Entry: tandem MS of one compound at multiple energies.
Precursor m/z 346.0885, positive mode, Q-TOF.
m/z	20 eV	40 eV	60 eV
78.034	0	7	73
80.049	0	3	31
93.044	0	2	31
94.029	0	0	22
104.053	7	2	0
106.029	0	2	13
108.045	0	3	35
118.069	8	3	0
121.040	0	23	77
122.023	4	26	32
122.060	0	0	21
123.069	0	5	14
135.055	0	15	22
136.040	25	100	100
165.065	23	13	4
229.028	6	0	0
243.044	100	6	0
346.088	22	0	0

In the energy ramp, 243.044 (C9H11N2O4S+) starts as the base peak and 136.040 (C7H6NO2+) ends as it.
Anyone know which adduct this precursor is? [M+H]+. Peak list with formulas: 243.044 C9H11N2O4S+; 165.065 C8H9N2O2+; 136.040 C7H6NO2+; 135.055 C7H7N2O+; 122.023 C6H4NO2+; 121.040 C6H5N2O+; 108.045 C6H6NO+; 106.029 C6H4NO+. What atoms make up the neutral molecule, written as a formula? C13H19N3O4S2. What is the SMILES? COc1ncccc1C(=O)NCCS(=O)(=O)N1CCSCC1.
